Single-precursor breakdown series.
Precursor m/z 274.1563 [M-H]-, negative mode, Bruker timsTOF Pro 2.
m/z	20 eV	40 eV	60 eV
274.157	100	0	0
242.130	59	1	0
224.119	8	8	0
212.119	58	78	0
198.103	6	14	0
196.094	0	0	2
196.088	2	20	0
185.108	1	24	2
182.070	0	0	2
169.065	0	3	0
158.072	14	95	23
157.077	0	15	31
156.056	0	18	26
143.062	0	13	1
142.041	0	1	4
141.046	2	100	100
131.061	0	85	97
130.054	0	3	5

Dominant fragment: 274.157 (C15H20N3O2-) at low energy, 141.046 (C9H5N2-) at high energy.
Major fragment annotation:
242.130 C14H16N3O-; 212.119 C13H14N3-; 198.103 C12H12N3-; 196.088 C12H10N3-; 185.108 C12H13N2-; 158.072 C9H8N3-; 156.056 C9H6N3-; 143.062 C9H7N2-
What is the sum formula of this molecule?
C15H21N3O2
State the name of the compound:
4-methoxy-3-methyl-3-[(8-methylquinazolin-4-yl)amino]butan-1-ol
2D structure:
COCC(C)(CCO)Nc1ncnc2c(C)cccc12
